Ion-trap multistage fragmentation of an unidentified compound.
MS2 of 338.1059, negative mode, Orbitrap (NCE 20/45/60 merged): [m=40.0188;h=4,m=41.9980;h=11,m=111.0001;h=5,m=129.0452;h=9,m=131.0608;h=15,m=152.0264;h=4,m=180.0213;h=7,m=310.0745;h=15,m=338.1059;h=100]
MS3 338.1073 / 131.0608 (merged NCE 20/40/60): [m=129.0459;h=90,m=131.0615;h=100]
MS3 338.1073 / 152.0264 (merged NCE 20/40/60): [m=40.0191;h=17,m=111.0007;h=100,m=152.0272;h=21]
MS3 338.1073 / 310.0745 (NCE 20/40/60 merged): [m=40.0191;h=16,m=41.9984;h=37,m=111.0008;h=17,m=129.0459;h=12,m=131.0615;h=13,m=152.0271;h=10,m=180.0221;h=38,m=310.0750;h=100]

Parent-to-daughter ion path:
C19H17ClN3O-, minus C11H10ClNO gives C8H7N2-
C19H17ClN3O-, minus C11H10N2O gives C8H7ClN-
C19H17ClN3O-, minus C2H4 gives C17H13ClN3O-
Adduct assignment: [M-H]-. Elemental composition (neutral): C19H18ClN3O. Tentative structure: c1(C2(NC(=O)Cc3c[nH]c4ncccc34)CCC2)ccc(Cl)cc1.
